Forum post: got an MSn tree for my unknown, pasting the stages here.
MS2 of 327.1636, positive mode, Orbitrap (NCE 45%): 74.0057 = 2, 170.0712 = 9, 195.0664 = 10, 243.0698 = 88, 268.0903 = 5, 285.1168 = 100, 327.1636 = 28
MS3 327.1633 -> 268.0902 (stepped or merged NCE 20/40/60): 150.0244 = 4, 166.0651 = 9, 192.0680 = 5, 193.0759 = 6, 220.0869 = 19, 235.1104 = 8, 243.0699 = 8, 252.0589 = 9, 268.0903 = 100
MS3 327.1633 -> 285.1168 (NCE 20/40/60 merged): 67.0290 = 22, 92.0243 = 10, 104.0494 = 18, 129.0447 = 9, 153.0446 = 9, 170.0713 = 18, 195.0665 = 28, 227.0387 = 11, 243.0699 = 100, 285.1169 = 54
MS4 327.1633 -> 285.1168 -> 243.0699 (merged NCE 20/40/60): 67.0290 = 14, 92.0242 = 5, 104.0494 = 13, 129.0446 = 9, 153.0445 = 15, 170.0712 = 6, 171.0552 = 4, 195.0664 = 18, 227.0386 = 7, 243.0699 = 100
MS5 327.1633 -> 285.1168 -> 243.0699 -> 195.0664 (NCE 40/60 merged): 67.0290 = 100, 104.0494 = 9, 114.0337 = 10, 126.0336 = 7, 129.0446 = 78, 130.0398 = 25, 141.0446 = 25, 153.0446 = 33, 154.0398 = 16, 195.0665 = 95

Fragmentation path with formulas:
C18H23N4S+ -(C3H9N)-> C15H14N3S+
C18H23N4S+ -(C3H6)-> C15H17N4S+ -(C3H6)-> C12H11N4S+ -(CH4S)-> C11H7N4+
1. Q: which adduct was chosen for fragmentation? [M+H]+
2. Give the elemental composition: C18H22N4S
3. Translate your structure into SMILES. CCCN(CCC)c1nc(SC)nc(-c2ccccc2)c1C#N
